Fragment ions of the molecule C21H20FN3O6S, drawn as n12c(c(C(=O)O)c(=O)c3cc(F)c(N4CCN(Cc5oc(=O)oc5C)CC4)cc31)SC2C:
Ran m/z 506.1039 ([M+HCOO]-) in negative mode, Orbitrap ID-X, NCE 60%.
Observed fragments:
mz,intensity,formula
390.0918,7,
346.1020,30,
304.0915,20,
302.0758,13,
290.0760,6,
288.0605,12,
278.0762,9,
276.0602,19,
262.0451,6,
261.0494,24,
248.0415,8,
247.0337,100,
235.0339,9,
221.0183,35,
208.0104,7,
201.0462,6,
189.0461,8,
187.0306,5,
65.9981,6,C3NO-
44.9978,38,CHO2-
